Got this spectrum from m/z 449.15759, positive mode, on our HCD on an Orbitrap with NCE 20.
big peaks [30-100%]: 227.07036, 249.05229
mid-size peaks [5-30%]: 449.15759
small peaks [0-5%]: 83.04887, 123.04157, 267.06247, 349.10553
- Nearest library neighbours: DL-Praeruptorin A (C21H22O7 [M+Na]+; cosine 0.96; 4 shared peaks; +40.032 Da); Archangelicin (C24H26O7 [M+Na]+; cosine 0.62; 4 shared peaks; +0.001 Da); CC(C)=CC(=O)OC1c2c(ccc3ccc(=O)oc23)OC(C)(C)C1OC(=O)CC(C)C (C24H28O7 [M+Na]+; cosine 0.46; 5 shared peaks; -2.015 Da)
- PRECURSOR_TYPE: [M+Na]+
- What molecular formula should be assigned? C24H26O7
- Key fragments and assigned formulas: 267.06247 C14H12NaO4+; 249.05229 C14H10NaO3+; 227.07036 C14H11O3+; 123.04157 C5H8NaO2+
- Inferred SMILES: O=C(OC1c2c(ccc3ccc(=O)oc23)OC1C(C)(C)OC(=O)C=C(C)C)C(C)=CC
- Best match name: 3'-Angeloyloxy-4'-senecioyloxy-2',3'-dihydrooroselol
